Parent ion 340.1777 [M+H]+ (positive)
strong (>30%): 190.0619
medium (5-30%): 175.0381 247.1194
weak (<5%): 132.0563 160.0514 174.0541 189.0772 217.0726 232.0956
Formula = C18H21N5O2
Groups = amide; methoxy; aniline nitrogen; benzene ring; pyridine; pyrazole
Smiles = N(CC(C)NC(=O)c1cnc2c(cnn2C)c1OC)c1ccccc1
Instrument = Bruker timsTOF Pro 2
Collision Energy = 40 eV
Ccs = 185.2
